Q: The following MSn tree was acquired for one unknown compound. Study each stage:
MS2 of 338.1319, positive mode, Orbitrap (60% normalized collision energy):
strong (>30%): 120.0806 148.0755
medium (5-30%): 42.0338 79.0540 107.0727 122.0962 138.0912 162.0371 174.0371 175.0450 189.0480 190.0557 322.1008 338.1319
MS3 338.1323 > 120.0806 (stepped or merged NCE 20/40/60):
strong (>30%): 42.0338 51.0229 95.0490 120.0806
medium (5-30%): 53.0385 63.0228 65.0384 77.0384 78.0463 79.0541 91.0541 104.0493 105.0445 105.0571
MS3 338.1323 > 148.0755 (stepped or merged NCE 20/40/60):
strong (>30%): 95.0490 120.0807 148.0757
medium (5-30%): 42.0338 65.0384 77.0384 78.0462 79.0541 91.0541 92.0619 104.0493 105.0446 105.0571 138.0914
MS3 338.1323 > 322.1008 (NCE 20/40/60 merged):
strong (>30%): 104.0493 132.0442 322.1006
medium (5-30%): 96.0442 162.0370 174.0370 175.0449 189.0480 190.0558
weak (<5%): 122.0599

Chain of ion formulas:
C19H20N3OS+ -(C11H10N2OS)-> C8H10N+
C19H20N3OS+ -(C10H10N2S)-> C9H10NO+
C19H20N3OS+ -(CH4)-> C18H16N3OS+
{"adduct": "[M+H]+", "formula": "C19H19N3OS", "smiles": "CN(C)c1cccc(C(=O)NCc2ccnc(-c3ccsc3)c2)c1"}
